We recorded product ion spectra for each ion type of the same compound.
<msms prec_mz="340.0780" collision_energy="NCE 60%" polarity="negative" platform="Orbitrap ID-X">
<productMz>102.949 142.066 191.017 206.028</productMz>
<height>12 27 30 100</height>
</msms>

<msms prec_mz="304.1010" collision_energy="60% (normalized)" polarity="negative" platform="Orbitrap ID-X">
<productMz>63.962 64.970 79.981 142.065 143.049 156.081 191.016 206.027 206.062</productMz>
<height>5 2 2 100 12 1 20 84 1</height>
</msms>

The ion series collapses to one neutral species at 305.1086 from 340.0780 as [M+Cl]-; 305.1083 from 304.1010 as [M-H]-.
formula	C16H19NO3S
fragments	from the [M+Cl]- precursor, 206.028 C10H8NO2S-, 191.017 C10H7O2S-
smiles	c12ccccc1ccc(S(=O)(=O)NCC1(O)CCCC1)c2
